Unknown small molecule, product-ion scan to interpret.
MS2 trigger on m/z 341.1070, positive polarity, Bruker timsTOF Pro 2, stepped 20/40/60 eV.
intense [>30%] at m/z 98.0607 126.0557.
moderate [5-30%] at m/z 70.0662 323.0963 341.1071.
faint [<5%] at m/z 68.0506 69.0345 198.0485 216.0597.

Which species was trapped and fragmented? [M+H]+. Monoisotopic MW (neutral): 340.0990. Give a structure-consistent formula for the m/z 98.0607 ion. C5H8NO+. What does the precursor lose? H2O (water) to 323.0963. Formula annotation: C16H18ClFN2O3. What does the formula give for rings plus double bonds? 8. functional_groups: amide, lactam, benzene ring, morpholine, aryl fluoride, aryl chloride. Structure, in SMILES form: C1CC(=O)N(CC(=O)N2CCOC(c3ccc(F)cc3Cl)C2)C1.
